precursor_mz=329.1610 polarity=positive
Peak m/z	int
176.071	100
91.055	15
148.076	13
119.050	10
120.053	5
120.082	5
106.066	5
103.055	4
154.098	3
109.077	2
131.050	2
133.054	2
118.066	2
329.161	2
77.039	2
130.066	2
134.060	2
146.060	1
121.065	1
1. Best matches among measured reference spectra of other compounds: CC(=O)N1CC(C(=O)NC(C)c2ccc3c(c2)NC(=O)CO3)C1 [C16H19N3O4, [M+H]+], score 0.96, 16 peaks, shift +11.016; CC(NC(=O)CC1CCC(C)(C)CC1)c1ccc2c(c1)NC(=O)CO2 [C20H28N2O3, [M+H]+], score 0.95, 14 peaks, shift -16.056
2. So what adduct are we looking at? [M+H]+
3. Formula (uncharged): C17H20N4O3
4. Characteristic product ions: 91.055 = benzyl/tropylium
5. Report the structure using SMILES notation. N1C(=O)COc2ccc(C(C)NC(=O)Cn3nc(C)cc3C)cc21
6. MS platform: Bruker timsTOF Pro 2
7. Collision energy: stepped 20/40/60 eV
8. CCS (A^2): 187.7
